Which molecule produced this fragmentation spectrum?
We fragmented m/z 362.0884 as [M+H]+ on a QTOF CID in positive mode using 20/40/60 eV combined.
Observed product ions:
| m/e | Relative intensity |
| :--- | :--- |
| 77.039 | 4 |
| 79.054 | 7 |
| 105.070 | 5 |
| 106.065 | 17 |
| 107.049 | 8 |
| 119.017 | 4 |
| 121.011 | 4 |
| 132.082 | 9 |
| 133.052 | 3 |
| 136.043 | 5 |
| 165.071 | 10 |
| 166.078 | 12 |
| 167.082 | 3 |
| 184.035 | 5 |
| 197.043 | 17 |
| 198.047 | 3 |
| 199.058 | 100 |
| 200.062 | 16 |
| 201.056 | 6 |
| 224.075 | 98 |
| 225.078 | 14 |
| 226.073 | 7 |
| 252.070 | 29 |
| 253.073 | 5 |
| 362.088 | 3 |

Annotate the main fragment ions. 252.070 C12H14NO3S+; 224.075 C11H14NO2S+; 199.058 C13H11S+; 197.043 C13H9S+; 136.043 C4H10NO2S+; 132.082 C9H10N+; 106.065 C7H8N+; 79.054 C6H7+
Lost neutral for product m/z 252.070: C6H6S
Anything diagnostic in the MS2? 77.039 = phenyl
What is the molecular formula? C18H19NO3S2
Propose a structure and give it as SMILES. O=C(NC1CCS(=O)(=O)C1)C(Sc1ccccc1)c1ccccc1
